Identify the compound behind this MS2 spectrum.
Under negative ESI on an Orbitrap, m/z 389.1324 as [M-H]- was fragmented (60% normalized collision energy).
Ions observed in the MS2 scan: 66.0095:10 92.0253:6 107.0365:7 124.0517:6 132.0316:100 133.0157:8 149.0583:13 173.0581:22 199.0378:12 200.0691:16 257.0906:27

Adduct [M-H]- -> M = 389.1324 + 1.0073 = 390.1397 Da
Mass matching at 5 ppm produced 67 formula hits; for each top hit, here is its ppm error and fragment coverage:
C15H18N8O5 -0.9 ppm, 100%
C14H24FN6O2PS -1.6 ppm, 88%
C15H24ClFN6OS -2.1 ppm, 95%
C16H19FN8OS +2.6 ppm, 100%
Candidate C15H18N8O5 preferred (-0.9 ppm, RDBE 11); candidates such as C16H19FN8OS achieve the same coverage only with more heteroatom kinds.
Candidate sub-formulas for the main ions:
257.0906 C10H9N8O-, loss of an anhydropentose (C5H8O4)
200.0691 C8H6N7-, loss of C7H11NO5
132.0316 C5H2N5-, loss of C10H15N3O5
124.0517 C5H6N3O-, loss of C10H11N5O4
92.0253 C4H2N3-, loss of C11H15N5O5
Annotated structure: Regadenoson (C15H18N8O5), O1C(CO)C(O)C(O)C1n1cnc2c(N)nc(-n3cc(C(=O)NC)cn3)nc21
